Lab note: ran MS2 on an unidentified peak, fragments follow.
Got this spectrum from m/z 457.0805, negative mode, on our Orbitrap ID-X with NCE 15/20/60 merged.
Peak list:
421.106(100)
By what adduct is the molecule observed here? [M+Cl]-. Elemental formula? C20H20F2N2O4S. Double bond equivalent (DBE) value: 11. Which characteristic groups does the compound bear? imide; sulfone; urea; benzene ring; aryl fluoride. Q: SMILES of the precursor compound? Cc1ccc(S(=O)(=O)CCCN2C(=O)NC(C)(c3ccc(F)cc3F)C2=O)cc1. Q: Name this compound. 5-(2,4-difluorophenyl)-5-methyl-3-[3-(4-methylbenzenesulfonyl)propyl]imidazolidine-2,4-dione.
